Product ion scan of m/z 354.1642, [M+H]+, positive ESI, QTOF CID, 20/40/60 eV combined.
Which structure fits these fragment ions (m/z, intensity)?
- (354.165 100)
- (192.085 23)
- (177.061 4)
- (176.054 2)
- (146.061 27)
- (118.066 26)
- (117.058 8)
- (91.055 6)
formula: C20H23N3OS
smiles: O=C(c1cncc(C2CC2)c1)N1CCCC(c2nc3c(s2)CCC3)C1
